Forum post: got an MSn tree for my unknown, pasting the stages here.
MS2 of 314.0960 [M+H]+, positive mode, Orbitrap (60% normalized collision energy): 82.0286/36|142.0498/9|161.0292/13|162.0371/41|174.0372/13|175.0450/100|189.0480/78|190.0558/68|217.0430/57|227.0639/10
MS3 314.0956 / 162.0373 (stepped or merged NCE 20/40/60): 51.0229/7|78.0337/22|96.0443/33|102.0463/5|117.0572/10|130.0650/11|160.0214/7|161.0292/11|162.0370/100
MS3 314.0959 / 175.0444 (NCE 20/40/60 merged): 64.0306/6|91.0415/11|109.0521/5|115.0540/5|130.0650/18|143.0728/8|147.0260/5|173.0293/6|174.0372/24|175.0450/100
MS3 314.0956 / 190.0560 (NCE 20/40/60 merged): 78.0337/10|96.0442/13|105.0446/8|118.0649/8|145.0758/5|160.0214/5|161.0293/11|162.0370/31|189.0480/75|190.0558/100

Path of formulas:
C16H16N3O2S+, minus C7H8N2O2 gives C9H8NS+
C16H16N3O2S+, minus C6H7N2O2 gives C10H9NS+
C16H16N3O2S+, minus C6H6NO2 gives C10H10N2S+
Assigned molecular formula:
C16H15N3O2S
Tentative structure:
n1oc(C)c(C(=O)NCc2ccnc(-c3cccs3)c2)c1C
